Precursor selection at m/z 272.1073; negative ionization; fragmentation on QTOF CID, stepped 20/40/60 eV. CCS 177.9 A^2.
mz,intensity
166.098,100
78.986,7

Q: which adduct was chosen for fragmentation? [M-H]-. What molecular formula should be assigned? C11H19N3O3S. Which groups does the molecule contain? amide; sulfone; pyrazole. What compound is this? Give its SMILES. CC(C)Cc1cc(C(=O)NCCS(C)(=O)=O)[nH]n1.
